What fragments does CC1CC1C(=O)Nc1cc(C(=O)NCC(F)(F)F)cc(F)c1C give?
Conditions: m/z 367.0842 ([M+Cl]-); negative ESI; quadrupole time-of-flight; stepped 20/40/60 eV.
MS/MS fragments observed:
>30%: 331.1071. 5-30%: 124.0569; 311.1010; 271.0891. <5%: 273.0846; 291.0926; 218.0990.
Ion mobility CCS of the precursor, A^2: 246.0
